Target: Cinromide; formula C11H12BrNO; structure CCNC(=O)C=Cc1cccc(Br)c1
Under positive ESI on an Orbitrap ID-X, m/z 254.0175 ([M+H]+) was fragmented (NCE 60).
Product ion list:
short (0-5%): 129.0571 | medium (5-30%): 208.9600,130.0412,44.0130 | tall (30-100%): 180.9649,102.0462
